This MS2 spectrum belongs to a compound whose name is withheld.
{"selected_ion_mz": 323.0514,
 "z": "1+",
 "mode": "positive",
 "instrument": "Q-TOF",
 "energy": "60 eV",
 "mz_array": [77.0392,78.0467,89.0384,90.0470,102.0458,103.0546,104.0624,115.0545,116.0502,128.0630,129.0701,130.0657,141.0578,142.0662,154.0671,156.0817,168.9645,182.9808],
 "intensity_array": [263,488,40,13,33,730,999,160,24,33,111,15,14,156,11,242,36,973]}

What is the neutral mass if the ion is [M+H]+? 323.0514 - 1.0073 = 322.0441 Da.
The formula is C13H15BrN4O (+3.7 ppm, RDBE 8).
Main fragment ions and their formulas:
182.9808 C8H8Br+, loss of C5H8N4O
104.0624 C8H8+, loss of C5H8BrN4O
103.0546 C8H7+, loss of C5H9BrN4O
89.0384 C7H5+, loss of C6H11BrN4O
77.0392 C6H5+, loss of C7H11BrN4O; phenyl
Matched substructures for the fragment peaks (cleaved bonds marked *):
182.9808 *Cc1cccc(C)c1Br
104.0624 *Cc1cccc(C)c1*
103.0546 *Cc1cccc(C)c1*
89.0384 *c1cccc(C)c1*
Best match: N-({1-[(2-bromo-3-methylphenyl)methyl]-1H-1,2,3-triazol-4-yl}methyl)acetamide (C13H15BrN4O), SMILES CC(=O)NCc1cn(Cc2cccc(C)c2Br)nn1
